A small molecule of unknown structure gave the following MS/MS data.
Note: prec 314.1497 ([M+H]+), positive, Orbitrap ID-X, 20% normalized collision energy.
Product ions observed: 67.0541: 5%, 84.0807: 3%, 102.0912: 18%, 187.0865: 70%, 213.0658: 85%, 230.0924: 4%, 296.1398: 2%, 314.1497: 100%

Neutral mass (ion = [M+H]+): 314.1497 - 1.0073 = 313.1424 Da.
Accurate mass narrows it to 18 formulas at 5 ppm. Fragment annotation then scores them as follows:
C17H19N3O3 -0.7 ppm, 100%
C8H21FN7O3P -1.1 ppm, 100%
C9H21ClFN7O2 -1.6 ppm, 100%
C11H20N7O2P +2.6 ppm, 99%
C10H16FN9O2 +4.2 ppm, 99%
Parsimony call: C17H19N3O3 (-0.7 ppm, RDBE 10) beats C8H21FN7O3P, which covers the fragments equally but needs more heteroatom kinds.
Proposed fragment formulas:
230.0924 C12H12N3O2+, loss of C5H8O
213.0658 C12H9N2O2+, loss of C5H11NO
187.0865 C11H11N2O+, loss of C6H9NO2
102.0912 C5H12NO+, loss of C12H8N2O2
84.0807 C5H10N+, loss of C12H10N2O3
67.0541 C5H7+, loss of C12H13N3O3
Structure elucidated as c1cccc(Oc2cccc(NC(=O)NCC3CC(O)C3)n2)c1; its formula is C17H19N3O3.
